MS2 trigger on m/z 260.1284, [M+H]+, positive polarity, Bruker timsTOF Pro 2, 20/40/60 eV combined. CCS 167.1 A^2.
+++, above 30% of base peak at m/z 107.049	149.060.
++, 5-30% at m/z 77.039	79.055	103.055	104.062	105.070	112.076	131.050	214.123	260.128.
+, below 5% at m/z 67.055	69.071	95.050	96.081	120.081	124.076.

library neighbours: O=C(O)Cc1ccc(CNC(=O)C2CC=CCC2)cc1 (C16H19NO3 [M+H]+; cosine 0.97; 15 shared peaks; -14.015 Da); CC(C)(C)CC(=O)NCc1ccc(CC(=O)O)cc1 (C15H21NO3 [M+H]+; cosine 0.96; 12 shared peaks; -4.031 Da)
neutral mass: 259.1208
candidate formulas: C15H17NO3 (+1.1 ppm), C10H18ClN5O (+4.4 ppm), C9H18N5O2P (+5.1 ppm); 13 CHNOPSFCl formulas within 10 ppm
formula: C15H17NO3
fragments: 149.060 C9H9O2+, 107.049 C7H7O+, 77.039 C6H5+
rdbe: 8
smiles: N(Cc1ccc(CC(=O)O)cc1)C(=O)C1CC=CC1
